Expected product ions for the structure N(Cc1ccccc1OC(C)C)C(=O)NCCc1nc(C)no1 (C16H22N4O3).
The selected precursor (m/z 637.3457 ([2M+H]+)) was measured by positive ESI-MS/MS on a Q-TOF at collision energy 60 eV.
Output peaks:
intense, 30-100%: 107.0480 [C7H7O+]	121.0665 [C8H9O+]	128.0825 [C5H10N3O+]	149.0231	149.0975 [C10H13O+]	150.1021	154.0612 [C6H8N3O2+].
CCS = 249.8
